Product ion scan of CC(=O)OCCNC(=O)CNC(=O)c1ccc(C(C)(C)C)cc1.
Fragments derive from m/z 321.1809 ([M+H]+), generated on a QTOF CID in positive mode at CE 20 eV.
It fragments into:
strong (>30%): 161.0968 218.1179
medium (5-30%): 104.0712 190.1235 261.1600
weak (<5%): 87.0444
